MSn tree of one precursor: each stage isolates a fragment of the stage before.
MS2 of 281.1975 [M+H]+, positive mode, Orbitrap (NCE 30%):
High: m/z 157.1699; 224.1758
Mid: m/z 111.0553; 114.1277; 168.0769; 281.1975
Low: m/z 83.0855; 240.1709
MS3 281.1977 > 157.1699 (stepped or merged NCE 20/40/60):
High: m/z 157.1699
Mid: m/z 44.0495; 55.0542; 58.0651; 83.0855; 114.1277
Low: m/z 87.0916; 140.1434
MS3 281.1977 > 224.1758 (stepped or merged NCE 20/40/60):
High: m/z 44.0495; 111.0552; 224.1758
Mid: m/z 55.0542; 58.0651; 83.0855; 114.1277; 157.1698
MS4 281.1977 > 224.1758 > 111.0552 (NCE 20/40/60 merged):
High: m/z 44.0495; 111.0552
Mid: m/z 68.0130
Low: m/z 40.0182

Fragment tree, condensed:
C14H25N4O2+ -(C5H4N2O2)-> C9H21N2+
C14H25N4O2+ -(C2H3NO)-> C12H22N3O+ -(C7H15N)-> C5H7N2O+
1. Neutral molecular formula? C14H24N4O2
2. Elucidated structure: c1(CC(=O)N2CCN(C)CC2CC(C)C)nonc1C
